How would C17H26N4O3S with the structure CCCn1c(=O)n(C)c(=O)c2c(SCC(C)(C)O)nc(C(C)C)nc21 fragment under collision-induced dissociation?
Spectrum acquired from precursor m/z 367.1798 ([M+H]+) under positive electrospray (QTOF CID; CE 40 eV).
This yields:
Product m/z | Height (%) | annotation
--- | --- | ---
349.170 | 17 | C17H25N4O2S+
307.123 | 12 | C14H19N4O2S+
295.113 | 17 | 
293.108 | 100 | C13H17N4O2S+
279.145 | 5 | 
273.135 | 9 | 
254.073 | 4 | 
253.076 | 18 | C10H13N4O2S+
253.056 | 4 | 
251.060 | 72 | C10H11N4O2S+
237.098 | 12 | 
236.086 | 5 | 
224.072 | 4 | 
224.050 | 26 | 
194.038 | 6 | 
167.028 | 4 | 
Collision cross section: 187.3
